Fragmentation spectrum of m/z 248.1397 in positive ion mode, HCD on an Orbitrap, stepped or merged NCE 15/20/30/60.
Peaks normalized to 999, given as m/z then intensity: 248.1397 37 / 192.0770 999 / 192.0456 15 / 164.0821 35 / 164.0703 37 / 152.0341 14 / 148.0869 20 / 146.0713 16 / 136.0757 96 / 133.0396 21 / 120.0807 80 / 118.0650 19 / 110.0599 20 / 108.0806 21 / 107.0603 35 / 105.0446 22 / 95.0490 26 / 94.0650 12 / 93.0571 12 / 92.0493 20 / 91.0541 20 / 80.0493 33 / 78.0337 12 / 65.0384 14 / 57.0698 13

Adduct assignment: [M+H]+. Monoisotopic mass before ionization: 247.1321. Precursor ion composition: C13H18N3O2+. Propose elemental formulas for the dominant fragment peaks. 192.0770 C9H10N3O2+, 164.0821 C8H10N3O+. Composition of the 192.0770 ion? C9H10N3O2+. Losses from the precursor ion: C4H8 (butene) to 192.0770. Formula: C13H17N3O2. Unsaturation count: 7. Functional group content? carboxylic acid, pyridine, pyrazole. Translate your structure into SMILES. Cc1cc(C(=O)O)c2c(C)nn(C(C)(C)C)c2n1.
